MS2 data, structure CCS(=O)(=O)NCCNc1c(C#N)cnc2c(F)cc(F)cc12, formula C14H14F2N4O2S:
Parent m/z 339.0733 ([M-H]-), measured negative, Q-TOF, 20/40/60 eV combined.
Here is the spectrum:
(79.981, 3); (108.013, 4); (177.027, 2); (184.032, 13); (204.038, 100); (247.080, 8); (339.074, 38)
